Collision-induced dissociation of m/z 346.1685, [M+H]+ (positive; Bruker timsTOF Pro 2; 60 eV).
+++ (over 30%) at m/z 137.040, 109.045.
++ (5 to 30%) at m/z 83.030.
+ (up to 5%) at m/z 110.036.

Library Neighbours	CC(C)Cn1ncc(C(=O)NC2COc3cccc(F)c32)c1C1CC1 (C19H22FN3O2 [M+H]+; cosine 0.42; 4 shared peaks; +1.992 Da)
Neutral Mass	345.1601
Candidate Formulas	C16H27NO5S (+0.7 ppm), C11H28ClN5O3S (+3.1 ppm), C17H20FN5O2 (+3.2 ppm), C14H24FN5O2S (-6.5 ppm), C11H25ClFN5O4 (+9.6 ppm); 47 CHNOPSFCl formulas within 10 ppm
Formula	C17H20FN5O2
Precursor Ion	C17H21FN5O2+
Groups	amide, benzene ring, piperidine, imidazole, aryl fluoride
Smiles	Cc1cccc(C(=O)N2CCC(n3cnc(C(N)=O)c3N)CC2)c1F
